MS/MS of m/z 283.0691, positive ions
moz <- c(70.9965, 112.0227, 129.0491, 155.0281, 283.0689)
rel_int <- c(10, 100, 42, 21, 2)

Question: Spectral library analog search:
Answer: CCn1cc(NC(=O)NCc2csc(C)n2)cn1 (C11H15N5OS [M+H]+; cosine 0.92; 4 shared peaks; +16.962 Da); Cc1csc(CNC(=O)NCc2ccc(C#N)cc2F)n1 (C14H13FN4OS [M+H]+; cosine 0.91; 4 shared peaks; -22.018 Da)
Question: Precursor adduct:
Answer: [M+H]+
Question: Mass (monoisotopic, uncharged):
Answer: 282.0609
Question: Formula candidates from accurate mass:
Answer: C8H15FN4O2S2 (-0.8 ppm), C11H14N4OS2 (+3.3 ppm), C9H11N6O3P (-4.3 ppm), C10H16ClFN2O2S (+4.7 ppm), C11H14F3O3P (-5.1 ppm); 46 CHNOPSFCl formulas within 10 ppm
Question: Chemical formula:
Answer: C11H14N4OS2
Question: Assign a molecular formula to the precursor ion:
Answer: C11H15N4OS2+
Question: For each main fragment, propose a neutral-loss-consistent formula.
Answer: 155.0281 C6H7N2OS+, 129.0491 C5H9N2S+, 112.0227 C5H6NS+
Question: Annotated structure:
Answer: Cc1nc(CNC(=O)NCc2csc(C)n2)cs1
Question: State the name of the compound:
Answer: 1,3-bis[(2-methyl-1,3-thiazol-4-yl)methyl]urea
Question: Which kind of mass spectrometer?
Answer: Bruker timsTOF Pro 2
Question: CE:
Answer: stepped 20/40/60 eV
